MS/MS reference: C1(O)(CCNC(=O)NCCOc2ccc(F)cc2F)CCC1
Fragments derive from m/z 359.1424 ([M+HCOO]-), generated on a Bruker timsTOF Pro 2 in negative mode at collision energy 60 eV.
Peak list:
89.0039   12; 109.0091   12 C6H2FO-; 129.0160   100 C6H3F2O-
CCS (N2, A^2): 183.0
